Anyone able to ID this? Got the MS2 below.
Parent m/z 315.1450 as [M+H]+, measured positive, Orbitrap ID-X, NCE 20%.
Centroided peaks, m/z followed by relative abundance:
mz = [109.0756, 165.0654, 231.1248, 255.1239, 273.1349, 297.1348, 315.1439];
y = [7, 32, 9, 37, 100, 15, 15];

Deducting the [M+H]+ adduct from the precursor gives 315.1450 - 1.0073 = 314.1377 Da.
21 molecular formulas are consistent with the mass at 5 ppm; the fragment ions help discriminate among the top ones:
C16H18N4O3 -0.5 ppm, 100%
C11H19ClN8O +2.2 ppm, 93%
C10H19N8O2P +2.8 ppm, 93%
C13H19FN4O4 -4.2 ppm, 100%
C9H15FN10O2 +4.4 ppm, 93%
Coverage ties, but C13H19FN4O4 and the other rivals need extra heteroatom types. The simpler C16H18N4O3 is right (-0.5 ppm; RDBE 10).
Sub-formulas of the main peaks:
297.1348 C16H17N4O2+, loss of water (H2O)
273.1349 C14H17N4O2+, loss of ketene (C2H2O)
255.1239 C14H15N4O+, loss of C2H4O2
165.0654 C8H9N2O2+, loss of C8H10N2O
109.0756 C6H9N2+, loss of C10H10N2O3
Note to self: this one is CC(=O)Nc1ccc(Oc2ccc(NC(C)=O)c(N)c2)cc1N, C16H18N4O3.
